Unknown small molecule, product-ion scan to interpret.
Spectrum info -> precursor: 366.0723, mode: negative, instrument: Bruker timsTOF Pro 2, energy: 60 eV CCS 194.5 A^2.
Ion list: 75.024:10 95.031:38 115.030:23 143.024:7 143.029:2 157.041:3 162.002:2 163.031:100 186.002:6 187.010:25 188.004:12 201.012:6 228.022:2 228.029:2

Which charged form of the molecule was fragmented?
[M-H]-
What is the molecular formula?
C19H14FN3O2S
Q: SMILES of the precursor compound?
c1sc(NC(=O)c2ccccc2F)nc1-c1ccc(OC)c(CC#N)c1
